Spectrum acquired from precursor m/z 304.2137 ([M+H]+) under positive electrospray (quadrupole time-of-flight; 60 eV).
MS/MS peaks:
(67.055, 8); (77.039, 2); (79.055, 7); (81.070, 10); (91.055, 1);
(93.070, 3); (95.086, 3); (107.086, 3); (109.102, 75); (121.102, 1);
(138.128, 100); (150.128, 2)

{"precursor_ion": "C16H26N5O+", "fragments": "138.128 C9H16N+, 109.102 C8H13+, 107.086 C8H11+, 95.086 C7H11+, 93.070 C7H9+, 81.070 C6H9+, 79.055 C6H7+, 67.055 C5H7+", "formula": "C16H25N5O", "smiles": "N1CCC2CCCCC2C1C(=O)N1CCCn2nncc2C1"}
